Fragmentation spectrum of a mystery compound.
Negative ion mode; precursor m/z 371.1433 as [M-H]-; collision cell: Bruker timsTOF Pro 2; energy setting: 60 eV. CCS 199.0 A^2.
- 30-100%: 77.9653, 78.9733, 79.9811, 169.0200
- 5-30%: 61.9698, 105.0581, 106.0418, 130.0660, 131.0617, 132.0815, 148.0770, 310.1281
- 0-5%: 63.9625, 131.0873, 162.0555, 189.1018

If [M-H]- is correct, the neutral compound is 371.1433 + 1.0073 = 372.1506 Da.
Searched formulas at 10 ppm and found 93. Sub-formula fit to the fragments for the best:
C20H24N2O3S -0.5 ppm, 100%
C11H26FN6O3PS -0.8 ppm, 99%
C14H25N6O2PS +2.3 ppm, 100%
C17H25FN2O4S -3.6 ppm, 86%
C13H21FN8O2S +3.6 ppm, 86%
Candidate C20H24N2O3S preferred (-0.5 ppm, RDBE 10); candidates such as C14H25N6O2PS achieve the same coverage only with more heteroatom kinds.
Main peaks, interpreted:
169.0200 C7H7NO2S-, loss of C13H16NO
132.0815 C9H10N-, loss of C11H13NO3S
79.9811 H2NO2S-, loss of C20H21NO
78.9733 HNO2S-, loss of C20H22NO
77.9653 NO2S-, loss of C20H23NO
Substructure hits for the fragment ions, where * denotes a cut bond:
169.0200 *c1cc(C)ccc1S(N)(=O)=O
79.9811 *S(N)(=O)=O
78.9733 *S(N)(=O)=O
77.9653 *S(N)(=O)=O
Matched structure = 4-methyl-2-[2-methyl-4-(4-methylphenyl)pyrrolidine-1-carbonyl]benzene-1-sulfonamide, C20H24N2O3S, c1cc(C)cc(C(=O)N2CC(c3ccc(C)cc3)CC2C)c1S(N)(=O)=O
Exact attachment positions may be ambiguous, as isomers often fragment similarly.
